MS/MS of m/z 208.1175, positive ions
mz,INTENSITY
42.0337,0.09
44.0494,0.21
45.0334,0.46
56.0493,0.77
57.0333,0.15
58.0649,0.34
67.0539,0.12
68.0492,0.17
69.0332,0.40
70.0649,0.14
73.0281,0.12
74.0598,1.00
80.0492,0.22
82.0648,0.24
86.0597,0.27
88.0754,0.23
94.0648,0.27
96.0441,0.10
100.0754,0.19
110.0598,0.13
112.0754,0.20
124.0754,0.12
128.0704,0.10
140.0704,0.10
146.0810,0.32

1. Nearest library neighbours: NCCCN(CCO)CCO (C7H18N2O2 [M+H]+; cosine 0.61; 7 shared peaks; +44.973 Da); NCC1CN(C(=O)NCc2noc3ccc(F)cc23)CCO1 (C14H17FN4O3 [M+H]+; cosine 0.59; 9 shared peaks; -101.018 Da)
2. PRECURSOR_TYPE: [M+H]+
3. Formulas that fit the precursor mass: C8H17NO5 (-2.2 ppm), C9H18FNOS (+4.4 ppm)
4. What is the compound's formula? C8H17NO5
5. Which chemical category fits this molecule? Piperidines
6. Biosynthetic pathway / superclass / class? Alkaloids; Ornithine alkaloids
7. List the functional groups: alcohol, tertiary amine, piperidine
8. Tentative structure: OCCN1CC(O)C(O)C(O)C1CO
9. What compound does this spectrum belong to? Miglitol
10. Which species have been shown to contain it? Hintonia latiflora
11. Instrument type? Orbitrap ID-X
12. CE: NCE 60
